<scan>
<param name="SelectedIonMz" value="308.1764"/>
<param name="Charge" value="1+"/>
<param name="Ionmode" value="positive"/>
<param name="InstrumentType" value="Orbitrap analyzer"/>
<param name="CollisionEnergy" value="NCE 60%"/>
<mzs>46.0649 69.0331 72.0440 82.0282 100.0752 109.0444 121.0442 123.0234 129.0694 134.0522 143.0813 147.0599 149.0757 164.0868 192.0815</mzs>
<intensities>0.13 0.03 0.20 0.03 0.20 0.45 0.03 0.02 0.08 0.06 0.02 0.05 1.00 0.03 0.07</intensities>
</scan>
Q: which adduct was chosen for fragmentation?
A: [M+H]+
Q: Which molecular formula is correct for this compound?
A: C16H22FN3O2
Q: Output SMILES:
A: CN(C)C(=O)CCNC(=O)N1CCCC1c1cccc(F)c1
